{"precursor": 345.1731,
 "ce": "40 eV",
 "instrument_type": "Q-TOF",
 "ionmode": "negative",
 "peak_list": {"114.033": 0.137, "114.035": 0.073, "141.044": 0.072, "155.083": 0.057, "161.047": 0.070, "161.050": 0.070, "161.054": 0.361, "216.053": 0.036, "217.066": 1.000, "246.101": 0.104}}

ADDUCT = [M-H]-
CANDIDATE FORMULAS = C18H23FN4O2 (-0.4 ppm), C13H26F4N4S (-3.0 ppm), C13H23F5N4O (+3.4 ppm), C11H28F2N6S2 (+5.4 ppm), C10H22N10O4 (-6.3 ppm); 43 CHNOPSFCl formulas within 10 ppm
FORMULA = C18H23FN4O2
FRAGMENTS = 161.054 C9H6FN2-, 155.083 C7H11N2O2-, 141.044 C9H5N2-
GROUPS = amide; benzene ring; pyrazole; aryl fluoride
SMILES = CCN(CC(=O)NC(C)(C)C)C(=O)c1ccc(-n2cccn2)c(F)c1
